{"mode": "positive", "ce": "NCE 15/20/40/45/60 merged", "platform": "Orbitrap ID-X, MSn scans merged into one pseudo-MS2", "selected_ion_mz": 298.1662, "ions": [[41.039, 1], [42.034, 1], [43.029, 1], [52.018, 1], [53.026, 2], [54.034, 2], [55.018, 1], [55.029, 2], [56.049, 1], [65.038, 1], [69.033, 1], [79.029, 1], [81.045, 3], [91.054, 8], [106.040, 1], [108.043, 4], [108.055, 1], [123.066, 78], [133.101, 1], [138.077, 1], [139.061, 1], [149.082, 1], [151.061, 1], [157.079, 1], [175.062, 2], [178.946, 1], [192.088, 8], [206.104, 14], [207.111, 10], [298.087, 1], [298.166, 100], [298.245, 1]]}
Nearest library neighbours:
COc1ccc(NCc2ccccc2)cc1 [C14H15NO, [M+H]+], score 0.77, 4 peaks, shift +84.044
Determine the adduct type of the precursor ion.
[M+H]+
Determine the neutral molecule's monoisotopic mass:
297.1590
Predicted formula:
C16H19N5O
Characteristic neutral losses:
C7H8 (toluene) to 206.104
Do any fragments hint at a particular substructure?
91.054 = benzyl/tropylium
Which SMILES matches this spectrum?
Cn1ncc(-c2noc(C(C)(C)Cc3ccccc3)n2)c1N
